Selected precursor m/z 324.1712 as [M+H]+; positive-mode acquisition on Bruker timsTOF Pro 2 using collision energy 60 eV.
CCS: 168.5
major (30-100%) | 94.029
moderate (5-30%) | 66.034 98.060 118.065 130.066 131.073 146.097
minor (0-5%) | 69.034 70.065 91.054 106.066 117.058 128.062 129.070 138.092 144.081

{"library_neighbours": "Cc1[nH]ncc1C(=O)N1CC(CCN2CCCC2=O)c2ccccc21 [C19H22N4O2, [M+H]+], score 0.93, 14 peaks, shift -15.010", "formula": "C19H21N3O2", "fragments": "146.097 C10H12N+; 131.073 C9H9N+; 94.029 C5H4NO+", "rdbe": "11", "smiles": "O=C1CCCN1CCC1CN(C(=O)c2cc[nH]c2)c2ccccc21"}
